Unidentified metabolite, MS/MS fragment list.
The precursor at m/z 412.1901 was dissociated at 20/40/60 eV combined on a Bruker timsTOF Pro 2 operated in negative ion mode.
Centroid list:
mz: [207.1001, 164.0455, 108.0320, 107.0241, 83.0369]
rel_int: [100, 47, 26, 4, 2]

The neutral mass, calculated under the [M-H]- assumption, is 412.1901 + 1.0073 = 413.1974 Da.
Elemental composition C20H24FN7O2 (-0.4 ppm, RDBE 12), picked from 91 formulas within 10 ppm.
Main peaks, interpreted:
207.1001 C8H11N6O-, loss of C12H12FNO
164.0455 C7H6N3O2-, loss of C13H17FN4
108.0320 C3H2N5-, loss of C17H21FN2O2
Bond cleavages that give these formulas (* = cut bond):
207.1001 *NC(c1nc(-c2nnc[nH]2)no1)C(C)C
164.0455 *C(=O)NC(c1nc(*)no1)C(C)C
These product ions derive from CC(C)C(NC(=O)NC1CCC(c2ccc(F)cc2)C1)c1nc(-c2nnc[nH]2)no1, molecular formula C20H24FN7O2.
